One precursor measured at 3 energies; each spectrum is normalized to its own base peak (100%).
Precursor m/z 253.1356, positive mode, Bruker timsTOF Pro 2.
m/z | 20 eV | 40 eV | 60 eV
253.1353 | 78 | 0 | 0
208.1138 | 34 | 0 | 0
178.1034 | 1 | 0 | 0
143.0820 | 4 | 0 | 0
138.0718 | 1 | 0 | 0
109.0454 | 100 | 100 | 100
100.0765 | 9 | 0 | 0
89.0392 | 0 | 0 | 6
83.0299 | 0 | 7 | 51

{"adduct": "[M+H]+", "formula": "C13H17FN2O2", "smiles": "CC1CN(Cc2ccccc2F)CC(C(N)=O)O1", "name": "(6R)-4-[(2-fluorophenyl)methyl]-6-methylmorpholine-2-carboxamide"}
